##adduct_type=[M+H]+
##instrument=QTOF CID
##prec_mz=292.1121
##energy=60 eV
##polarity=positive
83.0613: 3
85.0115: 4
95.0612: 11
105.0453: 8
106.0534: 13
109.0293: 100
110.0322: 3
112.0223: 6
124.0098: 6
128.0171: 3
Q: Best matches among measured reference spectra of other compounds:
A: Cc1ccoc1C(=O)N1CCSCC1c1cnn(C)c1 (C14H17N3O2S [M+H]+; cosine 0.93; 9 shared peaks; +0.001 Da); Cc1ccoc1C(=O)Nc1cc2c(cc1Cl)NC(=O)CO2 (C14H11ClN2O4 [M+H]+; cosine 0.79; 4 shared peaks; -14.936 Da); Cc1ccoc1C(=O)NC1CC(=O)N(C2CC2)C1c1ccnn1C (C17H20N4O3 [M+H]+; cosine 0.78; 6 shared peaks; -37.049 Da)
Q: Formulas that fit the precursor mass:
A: C14H14F5N (+0.6 ppm), C14H17N3O2S (+2.3 ppm), C9H17F4N3OS (+6.8 ppm), C11H21N3O2S2 (-9.3 ppm); 35 CHNOPSFCl formulas within 10 ppm
Q: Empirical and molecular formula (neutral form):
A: C14H17N3O2S
Q: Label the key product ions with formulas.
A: 112.0223 C5H6NS+; 109.0293 C6H5O2+; 106.0534 C6H6N2+; 105.0453 C6H5N2+; 95.0612 C5H7N2+
Q: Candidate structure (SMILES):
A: Cc1ccc(C(=O)N2CCSCC2c2cnn(C)c2)o1
